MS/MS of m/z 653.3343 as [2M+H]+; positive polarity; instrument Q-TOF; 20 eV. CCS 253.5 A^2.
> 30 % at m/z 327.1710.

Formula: C19H22N2O3
Fragments: 327.1710 C19H23N2O3+
